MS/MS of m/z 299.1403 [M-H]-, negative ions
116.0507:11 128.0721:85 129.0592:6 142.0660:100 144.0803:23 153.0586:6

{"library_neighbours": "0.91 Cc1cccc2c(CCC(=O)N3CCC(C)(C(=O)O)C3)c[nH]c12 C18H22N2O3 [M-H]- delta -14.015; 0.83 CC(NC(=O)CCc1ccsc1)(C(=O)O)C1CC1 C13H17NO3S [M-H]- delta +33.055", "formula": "C17H20N2O3", "fragments": "144.0803 C10H10N-; 142.0660 C10H8N-; 128.0721 C6H10NO2-", "rdbe": "9", "smiles": "CC1(C(=O)O)CCN(C(=O)CCc2c[nH]c3ccccc23)C1", "instrument": "Bruker timsTOF Pro 2", "collision_energy": "60 eV", "ccs": "166.5"}
